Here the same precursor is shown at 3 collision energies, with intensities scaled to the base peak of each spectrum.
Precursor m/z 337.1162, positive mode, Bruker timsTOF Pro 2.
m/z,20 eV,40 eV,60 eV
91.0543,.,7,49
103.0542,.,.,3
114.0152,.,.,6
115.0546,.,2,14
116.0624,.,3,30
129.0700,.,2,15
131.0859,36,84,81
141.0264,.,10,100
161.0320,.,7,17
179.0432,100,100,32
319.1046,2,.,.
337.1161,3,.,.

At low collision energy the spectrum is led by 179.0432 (C6H6F3N2O+); at high energy, 141.0264 (C6H3F2N2+) takes over.
- By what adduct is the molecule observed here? [M+H]+
- Base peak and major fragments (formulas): 179.0432 C6H6F3N2O+, 161.0320 C6H4F3N2+, 141.0264 C6H3F2N2+, 131.0859 C10H11+, 129.0700 C10H9+, 116.0624 C9H8+, 115.0546 C9H7+, 91.0543 C7H7+
- Assigned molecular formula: C17H15F3N2O2
- Structure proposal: O=C(Cc1ccc2c(c1)CCC2)Nc1cc(C(F)(F)F)c[nH]c1=O
- Molecule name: 2-(2,3-dihydro-1H-inden-5-yl)-N-[2-oxo-5-(trifluoromethyl)-1,2-dihydropyridin-3-yl]acetamide
